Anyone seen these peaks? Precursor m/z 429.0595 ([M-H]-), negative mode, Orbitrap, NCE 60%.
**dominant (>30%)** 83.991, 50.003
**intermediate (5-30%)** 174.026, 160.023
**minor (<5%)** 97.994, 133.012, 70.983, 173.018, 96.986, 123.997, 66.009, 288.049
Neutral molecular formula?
C21H14N6OS2
Which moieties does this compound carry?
benzene ring, pyrazole, thiazole
What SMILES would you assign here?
O=c1c(N=Nc2nccs2)c(-c2ccccc2)[nH]n1-c1nc(-c2ccccc2)cs1
Chemical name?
BTSA1
